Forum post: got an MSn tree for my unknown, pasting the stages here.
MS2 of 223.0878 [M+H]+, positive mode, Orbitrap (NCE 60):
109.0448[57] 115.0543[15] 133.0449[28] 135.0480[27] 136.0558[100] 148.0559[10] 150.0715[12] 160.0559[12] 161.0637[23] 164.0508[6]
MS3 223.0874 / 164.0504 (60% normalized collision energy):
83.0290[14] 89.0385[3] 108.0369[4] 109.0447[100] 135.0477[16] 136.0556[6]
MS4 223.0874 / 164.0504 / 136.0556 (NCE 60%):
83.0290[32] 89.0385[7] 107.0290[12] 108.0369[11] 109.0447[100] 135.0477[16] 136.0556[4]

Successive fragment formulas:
C11H12FN2O2+, minus C2H5NO gives C9H7FNO+, minus CO gives C8H7FN+
Formula: C11H11FN2O2
Class: Organoheterocyclic compounds > Indoles and derivatives
Smiles: NC(Cc1c[nH]c2cc(F)ccc12)C(=O)O
Name: 6-Fluoro-DL-tryptophan
